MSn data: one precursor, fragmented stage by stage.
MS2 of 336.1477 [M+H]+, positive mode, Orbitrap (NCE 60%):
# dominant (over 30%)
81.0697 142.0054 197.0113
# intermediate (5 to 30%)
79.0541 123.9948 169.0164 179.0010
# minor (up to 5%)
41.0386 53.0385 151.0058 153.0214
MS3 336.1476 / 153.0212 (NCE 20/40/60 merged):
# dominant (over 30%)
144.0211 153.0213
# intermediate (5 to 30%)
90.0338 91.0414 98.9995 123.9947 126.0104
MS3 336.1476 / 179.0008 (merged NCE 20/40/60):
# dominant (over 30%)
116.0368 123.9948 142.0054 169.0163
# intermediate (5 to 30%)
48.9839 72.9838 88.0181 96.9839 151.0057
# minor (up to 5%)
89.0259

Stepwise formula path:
C17H23ClN3O2+, minus C10H17NO2 gives C7H6ClN2+
C17H23ClN3O2+, minus C9H19NO gives C8H4ClN2O+
formula: C17H22ClN3O2
smiles: CC(C)OC1CCC(NC(=O)c2ncc3cc(Cl)ccn23)CC1
